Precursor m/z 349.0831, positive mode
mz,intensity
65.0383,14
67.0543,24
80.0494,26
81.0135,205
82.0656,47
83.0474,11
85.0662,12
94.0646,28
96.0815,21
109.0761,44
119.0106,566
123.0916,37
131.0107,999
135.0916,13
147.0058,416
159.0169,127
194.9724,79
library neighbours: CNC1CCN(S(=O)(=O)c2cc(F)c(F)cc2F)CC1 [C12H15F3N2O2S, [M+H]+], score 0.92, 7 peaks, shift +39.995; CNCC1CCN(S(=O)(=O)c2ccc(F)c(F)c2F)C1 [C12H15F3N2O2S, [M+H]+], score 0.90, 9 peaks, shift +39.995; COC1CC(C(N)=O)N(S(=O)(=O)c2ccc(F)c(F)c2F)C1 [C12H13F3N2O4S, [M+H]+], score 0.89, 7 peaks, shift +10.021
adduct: [M+H]+
neutral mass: 348.0755
candidate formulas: C14H15F3N2O3S (+0.8 ppm), C12H17F4O5P (+2.4 ppm), C12H22Cl2O7 (+4.5 ppm), C18H13N4O2P (-5.1 ppm); 115 CHNOPSFCl formulas within 10 ppm
formula: C14H15F3N2O3S
fragments: 194.9724 C6H2F3O2S+, 131.0107 C6H2F3+, 82.0656 C5H8N+
smiles: N#CCCN(CC1CCOC1)S(=O)(=O)c1cc(F)c(F)cc1F
name: N-(2-cyanoethyl)-2,4,5-trifluoro-N-[(oxolan-3-yl)methyl]benzene-1-sulfonamide
instrument: Bruker timsTOF Pro 2
collision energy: 60 eV
ccs: 166.7
